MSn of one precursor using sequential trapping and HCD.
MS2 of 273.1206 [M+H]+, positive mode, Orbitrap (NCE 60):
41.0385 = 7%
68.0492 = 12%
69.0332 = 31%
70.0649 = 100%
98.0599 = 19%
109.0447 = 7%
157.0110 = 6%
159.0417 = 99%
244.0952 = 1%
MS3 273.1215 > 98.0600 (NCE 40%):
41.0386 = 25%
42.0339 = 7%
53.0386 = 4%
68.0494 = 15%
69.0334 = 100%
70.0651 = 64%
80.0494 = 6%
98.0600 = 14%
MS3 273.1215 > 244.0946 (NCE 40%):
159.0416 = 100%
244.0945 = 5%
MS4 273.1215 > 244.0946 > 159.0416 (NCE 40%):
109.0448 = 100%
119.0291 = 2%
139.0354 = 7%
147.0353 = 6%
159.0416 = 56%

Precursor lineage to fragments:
C13H16F3N2O+ -(C8H8F3N)-> C5H8NO+
C13H16F3N2O+ -(CH3N)-> C12H13F3NO+ -(C4H7NO)-> C8H6F3+
Question: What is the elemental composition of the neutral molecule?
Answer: C13H15F3N2O
Question: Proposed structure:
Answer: O=C(NCc1cccc(C(F)(F)F)c1)C1CCNC1
